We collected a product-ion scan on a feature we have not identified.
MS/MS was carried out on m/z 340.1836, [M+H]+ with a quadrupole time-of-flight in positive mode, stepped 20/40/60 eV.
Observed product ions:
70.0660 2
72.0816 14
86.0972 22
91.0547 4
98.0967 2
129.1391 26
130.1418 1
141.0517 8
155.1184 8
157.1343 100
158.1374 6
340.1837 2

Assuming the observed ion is [M+H]+, M is 340.1836 - 1.0073 = 339.1763 Da.
Formula: C17H23F2N3O2, +1.4 ppm, RDBE 7 (one of 32 candidates at 10 ppm).
Key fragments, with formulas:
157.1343 C8H17N2O+, loss of C9H7F2NO
155.1184 C8H15N2O+, loss of C9H9F2NO
141.0517 C8H7F2+, loss of C9H17N3O2
129.1391 C7H17N2+, loss of C10H7F2NO2
91.0547 C7H7+, loss of C10H17F2N3O2; benzyl/tropylium
86.0972 C5H12N+, loss of C12H12F2N2O2
72.0816 C4H10N+, loss of C13H14F2N2O2
Record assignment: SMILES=CCCN1CCCN(C(=O)NCc2ccc(C(F)F)cc2)CC1=O; formula=C17H23F2N3O2
